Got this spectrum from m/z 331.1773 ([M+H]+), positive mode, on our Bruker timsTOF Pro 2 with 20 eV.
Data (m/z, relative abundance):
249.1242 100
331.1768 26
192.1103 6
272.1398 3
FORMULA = C17H22N4O3
RDBE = 9
NAME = N-[(5-{2-[(4-methyl-1H-pyrazol-1-yl)methyl]pyrrolidine-1-carbonyl}furan-2-yl)methyl]acetamide
SMILES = CC(=O)NCc1ccc(C(=O)N2CCCC2Cn2cc(C)cn2)o1
